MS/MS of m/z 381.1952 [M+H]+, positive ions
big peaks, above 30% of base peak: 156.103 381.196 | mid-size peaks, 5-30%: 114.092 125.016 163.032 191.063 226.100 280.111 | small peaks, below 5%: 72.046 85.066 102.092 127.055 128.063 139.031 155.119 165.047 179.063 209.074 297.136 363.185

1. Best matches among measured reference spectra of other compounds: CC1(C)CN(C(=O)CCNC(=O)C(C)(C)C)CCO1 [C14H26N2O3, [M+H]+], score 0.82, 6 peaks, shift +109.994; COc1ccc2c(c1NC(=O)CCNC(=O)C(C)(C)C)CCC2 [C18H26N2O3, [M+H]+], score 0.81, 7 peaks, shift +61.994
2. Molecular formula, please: C20H29ClN2O3
3. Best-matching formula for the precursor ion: C20H30ClN2O3+
4. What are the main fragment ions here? 363.185 C20H28ClN2O2+, 280.111 C15H19ClNO2+, 226.100 C12H17ClNO+, 191.063 C12H12Cl+, 163.032 C10H8Cl+, 156.103 C8H14NO2+, 125.016 C7H6Cl+, 114.092 C6H12NO+
5. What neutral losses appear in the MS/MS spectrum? H2O (water) to 363.185
6. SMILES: CC(C)(C)C(=O)NCCC(=O)NCC1(c2ccc(Cl)cc2)CCOCC1
7. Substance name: N-[2-({[4-(4-chlorophenyl)oxan-4-yl]methyl}carbamoyl)ethyl]-2,2-dimethylpropanamide
8. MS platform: Bruker timsTOF Pro 2
9. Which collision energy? stepped 20/40/60 eV
